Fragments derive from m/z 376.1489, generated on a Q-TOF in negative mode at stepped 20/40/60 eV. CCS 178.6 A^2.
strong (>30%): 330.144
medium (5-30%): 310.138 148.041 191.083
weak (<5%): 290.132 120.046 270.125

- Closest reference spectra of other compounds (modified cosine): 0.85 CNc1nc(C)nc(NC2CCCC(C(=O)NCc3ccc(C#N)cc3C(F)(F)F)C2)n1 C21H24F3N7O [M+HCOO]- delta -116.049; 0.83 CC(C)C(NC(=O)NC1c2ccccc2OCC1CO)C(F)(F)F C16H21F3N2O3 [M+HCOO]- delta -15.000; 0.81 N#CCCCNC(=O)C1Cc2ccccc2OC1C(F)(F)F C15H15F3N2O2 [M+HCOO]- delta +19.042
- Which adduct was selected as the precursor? [M+HCOO]-
- Neutral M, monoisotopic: 331.1508
- Formula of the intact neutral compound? C15H20F3N3O2
- Write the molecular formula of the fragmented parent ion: C16H21F3N3O4-
- Identify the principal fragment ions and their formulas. 330.144 C15H19F3N3O2-, 310.138 C15H18F2N3O2-, 290.132 C15H17FN3O2-, 191.083 C10H11N2O2-, 148.041 C8H6NO2-, 120.046 C7H6NO-
- Give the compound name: N-[(3-hydroxyphenyl)methyl]-4-(2,2,2-trifluoroethyl)-1,4-diazepane-1-carboxamide
- Structure, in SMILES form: N(Cc1cccc(O)c1)C(=O)N1CCCN(CC(F)(F)F)CC1
